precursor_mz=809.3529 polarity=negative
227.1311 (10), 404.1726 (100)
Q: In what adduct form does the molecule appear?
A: [2M-H]-
Q: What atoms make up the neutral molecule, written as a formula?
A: C22H23N5O3
Q: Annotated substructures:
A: urea, benzene ring, piperidine
Q: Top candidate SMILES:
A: c1(-c2ccccc2)nc(C2CCCN(C(=O)NCc3ccc4c(c3)OCO4)C2)n[nH]1
Q: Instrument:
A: Bruker timsTOF Pro 2
Q: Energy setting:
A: 20 eV
Q: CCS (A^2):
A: 274.8
